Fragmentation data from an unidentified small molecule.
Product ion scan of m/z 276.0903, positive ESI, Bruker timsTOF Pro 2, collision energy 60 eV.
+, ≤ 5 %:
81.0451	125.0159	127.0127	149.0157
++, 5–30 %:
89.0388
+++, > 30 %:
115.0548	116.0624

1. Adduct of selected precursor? [M+H]+
2. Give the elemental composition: C14H14ClN3O
3. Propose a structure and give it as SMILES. O=C(NCc1cc[nH]n1)C1(c2cccc(Cl)c2)CC1
4. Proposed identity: 1-(3-chlorophenyl)-N-[(1H-pyrazol-3-yl)methyl]cyclopropane-1-carboxamide
